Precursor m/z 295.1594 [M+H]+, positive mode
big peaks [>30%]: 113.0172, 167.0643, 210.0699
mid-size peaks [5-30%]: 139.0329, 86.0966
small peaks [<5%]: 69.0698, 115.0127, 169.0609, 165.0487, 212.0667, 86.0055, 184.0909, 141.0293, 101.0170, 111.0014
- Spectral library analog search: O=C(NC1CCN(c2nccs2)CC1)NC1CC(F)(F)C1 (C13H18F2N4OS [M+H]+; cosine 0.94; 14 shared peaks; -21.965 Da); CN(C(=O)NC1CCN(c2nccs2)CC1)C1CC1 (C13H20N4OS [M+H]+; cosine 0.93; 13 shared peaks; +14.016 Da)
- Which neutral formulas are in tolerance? C11H23FN4O2S (-1.5 ppm), C14H22N4OS (+2.3 ppm), C11H26N4OS2 (-9.1 ppm), C14H19FN4O2 (+9.9 ppm); 21 CHNOPSFCl formulas within 10 ppm
- Molecular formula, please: C14H22N4OS
- From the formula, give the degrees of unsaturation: 6
- Connectivity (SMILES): CC1(C)CC1NC(=O)NC1CCN(c2nccs2)CC1
- Which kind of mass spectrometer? Bruker timsTOF Pro 2
- Which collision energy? 40 eV
- Collision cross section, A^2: 171.0
